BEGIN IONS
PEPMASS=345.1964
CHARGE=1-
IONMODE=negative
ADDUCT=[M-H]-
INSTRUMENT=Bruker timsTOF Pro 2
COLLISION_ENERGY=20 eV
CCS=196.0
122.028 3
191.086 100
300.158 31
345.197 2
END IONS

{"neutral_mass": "346.2039", "formula": "C15H30N4O3S", "rdbe": "3", "smiles": "CC(C)NS(=O)(=O)C1CCN(C(=O)NC2CCC(N(C)C)C2)C1"}
